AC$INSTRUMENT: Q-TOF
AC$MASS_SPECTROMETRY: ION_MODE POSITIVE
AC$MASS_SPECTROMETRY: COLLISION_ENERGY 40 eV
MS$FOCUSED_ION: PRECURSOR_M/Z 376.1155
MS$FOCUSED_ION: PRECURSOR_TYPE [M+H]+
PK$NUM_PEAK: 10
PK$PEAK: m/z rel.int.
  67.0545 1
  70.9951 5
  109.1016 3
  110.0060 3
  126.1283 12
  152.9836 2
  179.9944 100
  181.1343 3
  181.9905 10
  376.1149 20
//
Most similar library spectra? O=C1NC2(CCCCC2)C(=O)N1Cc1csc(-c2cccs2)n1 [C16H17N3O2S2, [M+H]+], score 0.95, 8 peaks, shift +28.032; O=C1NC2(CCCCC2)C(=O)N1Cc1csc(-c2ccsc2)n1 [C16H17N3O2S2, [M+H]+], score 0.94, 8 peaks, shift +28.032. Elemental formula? C18H21N3O2S2. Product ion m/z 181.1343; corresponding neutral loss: C8H5NOS2. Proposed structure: CCC1CCC2(CC1)NC(=O)N(Cc1csc(-c3cccs3)n1)C2=O.
